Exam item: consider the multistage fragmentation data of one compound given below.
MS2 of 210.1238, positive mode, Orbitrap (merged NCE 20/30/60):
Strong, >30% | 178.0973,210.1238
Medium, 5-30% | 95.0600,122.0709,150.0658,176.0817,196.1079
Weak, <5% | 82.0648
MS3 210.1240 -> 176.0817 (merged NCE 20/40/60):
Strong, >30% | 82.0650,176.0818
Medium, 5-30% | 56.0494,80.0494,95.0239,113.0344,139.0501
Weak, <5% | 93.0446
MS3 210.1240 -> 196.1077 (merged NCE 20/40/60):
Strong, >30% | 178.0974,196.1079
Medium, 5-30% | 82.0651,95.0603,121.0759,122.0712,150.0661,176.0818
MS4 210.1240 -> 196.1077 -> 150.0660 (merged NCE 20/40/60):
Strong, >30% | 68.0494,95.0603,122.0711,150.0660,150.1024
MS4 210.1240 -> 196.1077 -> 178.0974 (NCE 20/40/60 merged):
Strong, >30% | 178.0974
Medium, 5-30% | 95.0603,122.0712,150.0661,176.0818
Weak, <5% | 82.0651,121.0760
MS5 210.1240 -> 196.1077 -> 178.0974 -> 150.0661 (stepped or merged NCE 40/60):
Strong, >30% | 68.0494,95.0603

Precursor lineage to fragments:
C10H16N3O2+ -(CH6O)-> C9H10N3O+
C10H16N3O2+ -(CH2)-> C9H14N3O2+ -(C2H6O)-> C7H8N3O+
C10H16N3O2+ -(CH2)-> C9H14N3O2+ -(H2O)-> C9H12N3O+ -(C2H4)-> C7H8N3O+
- What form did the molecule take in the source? [M+H]+
- What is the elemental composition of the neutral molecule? C10H15N3O2
- Give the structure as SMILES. C1CNCCC1c1ncc(C(=O)OC)[nH]1
